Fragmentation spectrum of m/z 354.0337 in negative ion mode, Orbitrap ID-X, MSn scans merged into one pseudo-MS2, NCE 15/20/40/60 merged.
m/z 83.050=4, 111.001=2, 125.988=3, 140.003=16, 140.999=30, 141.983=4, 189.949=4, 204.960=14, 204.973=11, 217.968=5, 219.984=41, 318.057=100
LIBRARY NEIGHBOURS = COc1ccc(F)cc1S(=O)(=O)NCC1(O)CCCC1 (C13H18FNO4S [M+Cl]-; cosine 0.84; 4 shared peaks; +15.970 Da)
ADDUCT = [M+Cl]-
FORMULA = C13H18ClNO4S
PRECURSOR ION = C13H18Cl2NO4S-
FRAGMENTS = 318.057 C13H17ClNO4S-, 219.984 C7H7ClNO3S-, 217.968 C7H5ClNO3S-, 204.973 C7H6ClO3S-, 83.050 C5H7O-
NEUTRAL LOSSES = ClH (hydrogen chloride) to 318.057
RDBE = 5
SMILES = COc1ccc(S(=O)(=O)NCCC(O)C2CC2)cc1Cl
